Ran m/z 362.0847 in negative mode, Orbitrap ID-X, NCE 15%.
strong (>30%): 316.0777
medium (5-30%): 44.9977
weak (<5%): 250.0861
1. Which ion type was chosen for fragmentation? [M+HCOO]-
2. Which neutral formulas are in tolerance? C17H13F2NO3 (+0.5 ppm), C10H13F2N7OS (-1.7 ppm), C12H17ClFN5S (-3.9 ppm), C9H20FN3O4S2 (-4.5 ppm); 31 CHNOPSFCl formulas within 5 ppm
3. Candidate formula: C17H13F2NO3
4. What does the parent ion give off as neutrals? CH2O2 (formic acid from the adduct) to 316.0777
5. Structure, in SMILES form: c1ccc2c(c1)CC(NC(=O)c1ccc3c(c1)OC(F)(F)O3)C2
